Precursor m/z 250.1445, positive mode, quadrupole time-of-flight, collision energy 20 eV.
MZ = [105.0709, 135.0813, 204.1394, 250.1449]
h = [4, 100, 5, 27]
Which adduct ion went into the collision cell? [M+H]+
Neutral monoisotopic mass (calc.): 249.1365
Which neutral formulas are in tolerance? C7H19N7OS (+0.2 ppm), C14H19NO3 (+2.9 ppm), C12H21F2NS (+3.8 ppm), C8H20N5O2P (+7.1 ppm), C7H16FN7O2 (+9.1 ppm); 8 CHNOPSFCl formulas within 10 ppm
Q: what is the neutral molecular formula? C14H19NO3
Which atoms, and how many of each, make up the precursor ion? C14H20NO3+
Product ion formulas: 204.1394 C13H18NO+; 135.0813 C9H11O+; 105.0709 C8H9+
Structure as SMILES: COc1ccc(CCN2CCCC2C(=O)O)cc1
